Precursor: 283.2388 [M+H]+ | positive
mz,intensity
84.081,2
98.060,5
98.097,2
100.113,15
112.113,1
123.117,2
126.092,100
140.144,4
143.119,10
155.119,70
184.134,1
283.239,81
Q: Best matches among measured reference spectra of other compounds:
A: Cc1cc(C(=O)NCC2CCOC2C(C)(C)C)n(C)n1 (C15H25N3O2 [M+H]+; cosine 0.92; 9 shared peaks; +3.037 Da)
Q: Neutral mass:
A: 282.2307
Q: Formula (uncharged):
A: C16H30N2O2
Q: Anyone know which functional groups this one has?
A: urea
Q: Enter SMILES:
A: C=C(C)CN(CC)C(=O)NCC1CCOC1C(C)(C)C
Q: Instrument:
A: Bruker timsTOF Pro 2
Q: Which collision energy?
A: 20 eV
Q: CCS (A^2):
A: 168.6
